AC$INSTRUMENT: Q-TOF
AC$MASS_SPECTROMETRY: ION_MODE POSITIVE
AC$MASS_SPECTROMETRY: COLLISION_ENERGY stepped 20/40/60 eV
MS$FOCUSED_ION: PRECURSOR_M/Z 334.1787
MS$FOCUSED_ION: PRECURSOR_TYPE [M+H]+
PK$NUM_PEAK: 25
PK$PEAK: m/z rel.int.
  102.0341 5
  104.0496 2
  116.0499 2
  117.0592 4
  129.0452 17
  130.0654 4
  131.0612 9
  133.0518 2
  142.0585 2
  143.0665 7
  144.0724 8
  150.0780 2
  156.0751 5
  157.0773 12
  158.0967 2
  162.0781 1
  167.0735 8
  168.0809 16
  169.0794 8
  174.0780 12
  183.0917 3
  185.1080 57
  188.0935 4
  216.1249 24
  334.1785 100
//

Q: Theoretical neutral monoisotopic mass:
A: 333.1702
Q: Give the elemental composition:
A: C18H19N7
Q: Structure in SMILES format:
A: Cn1ncc2c(NC3CCCN(c4ccccc4C#N)C3)ncnc21
